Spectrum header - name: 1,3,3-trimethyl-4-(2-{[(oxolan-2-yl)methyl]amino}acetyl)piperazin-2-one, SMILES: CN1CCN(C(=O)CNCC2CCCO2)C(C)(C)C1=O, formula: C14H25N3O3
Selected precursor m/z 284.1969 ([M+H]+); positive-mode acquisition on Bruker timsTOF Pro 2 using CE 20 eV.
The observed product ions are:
70.066:3[C4H8N+] 114.092:100[C6H12NO+] 115.087:6[C5H11N2O+] 126.090:3[C7H12NO+] 143.118:19[C7H15N2O+] 171.118:3 284.197:56[C14H26N3O3+]
